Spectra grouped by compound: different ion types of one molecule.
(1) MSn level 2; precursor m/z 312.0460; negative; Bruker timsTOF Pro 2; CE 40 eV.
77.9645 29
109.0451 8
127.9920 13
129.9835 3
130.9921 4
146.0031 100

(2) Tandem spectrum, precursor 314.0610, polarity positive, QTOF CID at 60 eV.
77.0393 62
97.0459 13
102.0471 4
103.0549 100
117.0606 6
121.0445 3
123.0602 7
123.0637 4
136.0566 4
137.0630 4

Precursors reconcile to 313.0533 from 312.0460 as [M-H]-; 313.0537 from 314.0610 as [M+H]+.
{"formula": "C12H12FN3O4S", "fragments": "from the [M+H]+ precursor, 136.0566 C8H7FN+, 123.0602 C8H8F+, 121.0445 C8H6F+, 97.0459 C6H6F+", "smiles": "O=C(O)c1cn[nH]c1S(=O)(=O)NCCc1ccccc1F"}
